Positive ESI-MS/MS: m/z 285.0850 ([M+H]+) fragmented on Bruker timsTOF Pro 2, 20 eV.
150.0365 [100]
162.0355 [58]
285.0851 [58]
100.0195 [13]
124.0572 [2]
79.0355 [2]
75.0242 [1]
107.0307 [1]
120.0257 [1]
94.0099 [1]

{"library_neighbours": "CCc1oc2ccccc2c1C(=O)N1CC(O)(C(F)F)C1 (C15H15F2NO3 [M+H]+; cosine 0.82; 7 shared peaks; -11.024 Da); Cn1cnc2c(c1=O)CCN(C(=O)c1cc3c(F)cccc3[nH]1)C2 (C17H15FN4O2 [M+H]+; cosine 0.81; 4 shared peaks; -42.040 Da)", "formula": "C13H11F3N2O2", "rdbe": "8", "smiles": "O=C(c1cc2cc(F)ccc2[nH]1)N1CC(O)(C(F)F)C1"}
